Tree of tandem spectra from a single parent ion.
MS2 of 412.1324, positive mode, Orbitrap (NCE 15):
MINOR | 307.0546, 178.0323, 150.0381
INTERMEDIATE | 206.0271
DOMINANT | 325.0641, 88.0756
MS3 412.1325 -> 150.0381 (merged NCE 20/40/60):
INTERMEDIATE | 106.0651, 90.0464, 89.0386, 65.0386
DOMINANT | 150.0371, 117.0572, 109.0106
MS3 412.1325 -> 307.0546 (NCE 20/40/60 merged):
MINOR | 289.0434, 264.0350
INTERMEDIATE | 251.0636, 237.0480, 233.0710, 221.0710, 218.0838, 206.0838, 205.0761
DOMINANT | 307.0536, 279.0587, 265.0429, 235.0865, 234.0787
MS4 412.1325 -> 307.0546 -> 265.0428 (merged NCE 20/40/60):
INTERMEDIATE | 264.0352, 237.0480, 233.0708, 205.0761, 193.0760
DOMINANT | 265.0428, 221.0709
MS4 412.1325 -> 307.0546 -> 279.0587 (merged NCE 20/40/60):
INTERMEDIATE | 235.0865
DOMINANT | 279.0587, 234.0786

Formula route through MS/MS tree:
C21H22N3O4S+ -(C13H14N2O4)-> C8H8NS+
C21H22N3O4S+ -(C4H11NO2)-> C17H11N2O2S+ -(C2H2O)-> C15H9N2OS+
C21H22N3O4S+ -(C4H11NO2)-> C17H11N2O2S+ -(CO)-> C16H11N2OS+
Note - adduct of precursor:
[M+H]+
What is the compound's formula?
C21H21N3O4S
Annotated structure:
O=C(CN1C(=O)CSc2ccccc21)Nc1ccccc1C(=O)N1CCOCC1
